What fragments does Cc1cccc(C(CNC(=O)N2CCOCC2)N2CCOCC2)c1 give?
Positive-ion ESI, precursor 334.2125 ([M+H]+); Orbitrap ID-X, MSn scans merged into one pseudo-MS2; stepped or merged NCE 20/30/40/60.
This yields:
strong (>30%): 42.034 70.029 114.055 247.144
medium (5-30%): 115.054 142.065 160.076 334.212
